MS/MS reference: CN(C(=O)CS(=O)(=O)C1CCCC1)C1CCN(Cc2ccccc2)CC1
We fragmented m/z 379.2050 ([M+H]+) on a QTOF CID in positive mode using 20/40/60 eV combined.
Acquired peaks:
strong (>30%): 379.206 [C20H31N2O3S+] 174.128 [C12H16N+] 91.055 [C7H7+]
medium (5-30%): 205.170 [C13H21N2+]
weak (<5%): 82.066 [C5H8N+]
Ion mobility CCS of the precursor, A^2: 188.0
